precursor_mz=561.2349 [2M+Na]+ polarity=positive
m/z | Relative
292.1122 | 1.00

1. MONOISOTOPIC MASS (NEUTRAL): 269.1227
2. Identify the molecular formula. C14H17F2NO2
3. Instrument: Bruker timsTOF Pro 2
4. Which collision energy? stepped 20/40/60 eV
5. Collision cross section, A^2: 225.3
